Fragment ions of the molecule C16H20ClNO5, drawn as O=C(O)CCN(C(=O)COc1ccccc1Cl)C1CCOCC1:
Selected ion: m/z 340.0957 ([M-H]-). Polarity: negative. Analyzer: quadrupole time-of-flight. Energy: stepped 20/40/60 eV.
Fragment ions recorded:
**>30%** 126.996 [C6H4ClO-]
**5-30%** 172.098 [C8H14NO3-], 268.075 [C13H15ClNO3-]
**<5%** 340.097 [C16H19ClNO5-]
